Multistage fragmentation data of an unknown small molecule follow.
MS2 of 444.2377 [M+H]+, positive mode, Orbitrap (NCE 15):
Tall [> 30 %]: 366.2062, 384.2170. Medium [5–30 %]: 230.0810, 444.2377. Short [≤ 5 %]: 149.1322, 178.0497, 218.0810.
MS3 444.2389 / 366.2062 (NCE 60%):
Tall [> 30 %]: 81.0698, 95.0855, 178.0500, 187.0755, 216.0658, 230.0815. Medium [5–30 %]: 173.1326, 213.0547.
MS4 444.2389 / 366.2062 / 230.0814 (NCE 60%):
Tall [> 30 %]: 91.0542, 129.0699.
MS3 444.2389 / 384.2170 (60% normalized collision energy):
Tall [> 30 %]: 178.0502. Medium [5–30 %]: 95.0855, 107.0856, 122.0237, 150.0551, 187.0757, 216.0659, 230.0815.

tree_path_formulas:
C25H34NO6+, minus C2H6O3 gives C23H28NO3+, minus C10H16 gives C13H12NO3+
C25H34NO6+, minus C2H4O2 gives C23H30NO4+
{"formula": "C25H33NO6", "smiles": "CC(=O)OC1C(O)CC2(C)C(CCC(C)C23Cc2c(O)cc4c(c2O3)CNC4=O)C1(C)C", "name": "Chartarlactam K", "reported_from": "Stachybotrys chartarum"}
